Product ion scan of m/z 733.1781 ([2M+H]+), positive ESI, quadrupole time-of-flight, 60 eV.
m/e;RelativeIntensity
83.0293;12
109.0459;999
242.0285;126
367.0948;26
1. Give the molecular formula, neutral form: C17H16F2N2O3S
2. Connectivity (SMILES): c1cc(CNC(=O)c2ccc(F)c(S(=O)(=O)N3CCC3)c2)ccc1F
3. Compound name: 3-(azetidine-1-sulfonyl)-4-fluoro-N-[(4-fluorophenyl)methyl]benzamide
